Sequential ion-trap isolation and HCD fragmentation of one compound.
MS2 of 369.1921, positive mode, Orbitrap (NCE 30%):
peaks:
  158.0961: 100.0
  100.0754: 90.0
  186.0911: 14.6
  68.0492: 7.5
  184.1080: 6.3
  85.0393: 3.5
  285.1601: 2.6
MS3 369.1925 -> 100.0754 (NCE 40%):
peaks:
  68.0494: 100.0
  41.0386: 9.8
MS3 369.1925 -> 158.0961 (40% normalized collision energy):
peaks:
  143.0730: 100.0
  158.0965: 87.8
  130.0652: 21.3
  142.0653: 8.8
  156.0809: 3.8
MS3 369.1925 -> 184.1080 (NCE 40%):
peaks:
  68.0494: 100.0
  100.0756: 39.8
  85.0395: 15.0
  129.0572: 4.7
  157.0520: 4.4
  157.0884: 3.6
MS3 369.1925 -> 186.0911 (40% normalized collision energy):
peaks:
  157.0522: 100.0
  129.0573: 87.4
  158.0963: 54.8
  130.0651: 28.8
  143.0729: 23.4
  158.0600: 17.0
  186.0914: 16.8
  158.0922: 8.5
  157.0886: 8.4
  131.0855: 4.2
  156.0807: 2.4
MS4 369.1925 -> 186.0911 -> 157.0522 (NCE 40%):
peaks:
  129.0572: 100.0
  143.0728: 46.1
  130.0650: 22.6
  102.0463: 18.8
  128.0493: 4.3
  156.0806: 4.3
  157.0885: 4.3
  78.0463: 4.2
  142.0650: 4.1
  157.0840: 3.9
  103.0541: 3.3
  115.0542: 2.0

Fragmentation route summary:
C20H25N4O3+ -(C15H15N3O2)-> C5H10NO+
C20H25N4O3+ -(C9H13N3O3)-> C11H12N+
C20H25N4O3+ -(C12H11NO)-> C8H14N3O2+
C20H25N4O3+ -(C8H13N3O2)-> C12H12NO+ -(C2H5)-> C10H7NO+
What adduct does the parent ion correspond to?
[M+H]+
What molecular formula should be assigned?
C20H24N4O3
Output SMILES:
CCc1cccc2c(CC(=O)N3CC(OC)CC3c3nnc(C)o3)c[nH]c12
Assigned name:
2-(7-ethyl-1H-indol-3-yl)-1-[(2R,4S)-4-methoxy-2-(5-methyl-1,3,4-oxadiazol-2-yl)pyrrolidin-1-yl]ethan-1-one
